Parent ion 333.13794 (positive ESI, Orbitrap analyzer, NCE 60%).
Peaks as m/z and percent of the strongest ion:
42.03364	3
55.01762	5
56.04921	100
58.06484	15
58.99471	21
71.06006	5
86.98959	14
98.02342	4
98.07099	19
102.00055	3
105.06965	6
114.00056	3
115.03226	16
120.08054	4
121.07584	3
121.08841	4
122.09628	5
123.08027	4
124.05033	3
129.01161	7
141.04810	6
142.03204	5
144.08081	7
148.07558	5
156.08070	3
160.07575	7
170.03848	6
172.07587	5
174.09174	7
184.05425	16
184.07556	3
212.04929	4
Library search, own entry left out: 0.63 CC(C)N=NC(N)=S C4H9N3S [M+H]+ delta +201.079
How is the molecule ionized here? [M+H]+
Which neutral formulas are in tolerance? C16H20N4O2S (-0.1 ppm), C11H21ClN8S (+2.5 ppm), C13H21FN4O3S (-3.5 ppm), C11H24O11 (-3.6 ppm), C15H24O6S (+3.9 ppm); 31 CHNOPSFCl formulas within 5 ppm
Determine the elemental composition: C16H20N4O2S
For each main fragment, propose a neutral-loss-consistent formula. 184.05425 C7H10N3OS+, 174.09174 C11H12NO+, 115.03226 C4H7N2S+, 98.07099 C4H8N3+, 86.98959 C3H3OS+, 58.99471 C2H3S+, 58.06484 C3H8N+, 56.04921 C3H6N+
Equivalents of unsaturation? 9
What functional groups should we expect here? amide, thioether, benzene ring
Structure, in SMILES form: CC(C)=NNC1=NC(=O)C(CC(=O)Nc2cc(C)cc(C)c2)S1
